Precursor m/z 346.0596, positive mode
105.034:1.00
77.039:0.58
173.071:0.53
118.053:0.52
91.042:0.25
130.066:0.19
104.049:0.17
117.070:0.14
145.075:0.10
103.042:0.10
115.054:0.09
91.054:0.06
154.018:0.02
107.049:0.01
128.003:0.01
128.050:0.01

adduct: [M+H]+
formula: C16H12ClN3O4
fragments: 173.071 C10H9N2O+, 145.075 C9H9N2+, 118.053 C7H6N2+, 77.039 C6H5+
name: 2-[1-(2-chloro-4-nitrophenoxy)ethyl]-5-phenyl-1,3,4-oxadiazole
smiles: CC(Oc1ccc([N+](=O)[O-])cc1Cl)c1nnc(-c2ccccc2)o1
instrument: Bruker timsTOF Pro 2
collision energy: 60 eV
ccs: 179.9
